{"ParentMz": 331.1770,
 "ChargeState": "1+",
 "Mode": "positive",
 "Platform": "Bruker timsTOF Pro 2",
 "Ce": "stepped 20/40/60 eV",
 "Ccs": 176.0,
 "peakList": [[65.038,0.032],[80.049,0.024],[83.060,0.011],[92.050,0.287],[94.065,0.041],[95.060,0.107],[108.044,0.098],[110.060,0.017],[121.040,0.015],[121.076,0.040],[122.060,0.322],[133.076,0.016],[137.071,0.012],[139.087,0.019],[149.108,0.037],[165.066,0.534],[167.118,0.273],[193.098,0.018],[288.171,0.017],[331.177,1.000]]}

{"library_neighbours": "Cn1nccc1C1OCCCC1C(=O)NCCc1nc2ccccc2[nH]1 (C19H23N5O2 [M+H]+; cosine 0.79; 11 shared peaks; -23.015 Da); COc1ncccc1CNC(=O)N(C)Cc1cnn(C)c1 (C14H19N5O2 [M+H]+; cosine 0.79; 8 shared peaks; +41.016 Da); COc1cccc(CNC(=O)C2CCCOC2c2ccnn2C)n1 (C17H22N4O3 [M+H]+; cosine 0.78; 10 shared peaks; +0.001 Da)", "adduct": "[M+H]+", "neutral_mass": "330.1692", "candidate_formulas": "C16H30Cl2F2 (+1.4 ppm), C17H22N4O3 (+1.6 ppm), C16H27ClN2O3 (-3.9 ppm), C17H22F4N2 (-6.6 ppm); 39 CHNOPSFCl formulas within 10 ppm", "formula": "C17H22N4O3", "smiles": "COc1ccncc1CNC(=O)C1CCCOC1c1cnn(C)c1"}
